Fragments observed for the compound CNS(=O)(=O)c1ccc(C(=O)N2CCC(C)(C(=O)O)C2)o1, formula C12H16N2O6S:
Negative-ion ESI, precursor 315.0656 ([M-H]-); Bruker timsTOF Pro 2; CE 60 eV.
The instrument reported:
[
#1 63.962 / 666
#2 64.970 / 491
#3 66.035 / 40
#4 79.958 / 151
#5 80.965 / 560
#6 81.022 / 999
#7 93.996 / 498
#8 107.048 / 34
#9 110.026 / 79
#10 112.041 / 49
#11 125.014 / 36
#12 144.983 / 45
]
